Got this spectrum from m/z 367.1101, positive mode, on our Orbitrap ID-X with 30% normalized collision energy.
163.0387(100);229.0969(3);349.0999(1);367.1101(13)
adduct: [M+H]+
neutral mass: 366.1038
formula: C20H18N2O3S
smiles: Cc1ccc(-c2csc(NC(=O)c3ccc4c(c3)OCCO4)n2)c(C)c1
